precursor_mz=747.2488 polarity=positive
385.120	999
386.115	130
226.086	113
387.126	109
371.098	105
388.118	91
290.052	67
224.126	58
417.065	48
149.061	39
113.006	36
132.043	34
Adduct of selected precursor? [2M+Na]+
What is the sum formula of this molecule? C18H22N2O4S
Identify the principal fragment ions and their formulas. 132.043 C6H7NNaO+, 113.006 C5H5OS+
Any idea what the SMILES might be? CCN(CC)S(=O)(=O)c1ccc2c(c1)CCN2C(=O)c1occc1C
Which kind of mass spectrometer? Bruker timsTOF Pro 2
Collision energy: 60 eV
Collision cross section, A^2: 265.4
